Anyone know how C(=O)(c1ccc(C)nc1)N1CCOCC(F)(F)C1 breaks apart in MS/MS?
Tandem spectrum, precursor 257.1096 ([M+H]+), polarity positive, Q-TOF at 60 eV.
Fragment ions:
S (above 30% of base peak) at m/z 92.050 / 93.058 / 94.066.
M (5-30%) at m/z 77.040 / 78.035 / 118.066 / 122.061.
W (below 5%) at m/z 65.040 / 66.047 / 67.055 / 74.005 / 91.055 / 106.066 / 107.073 / 117.058 / 119.061 / 120.026 / 120.045 / 145.076 / 149.071.
CCS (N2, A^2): 155.2
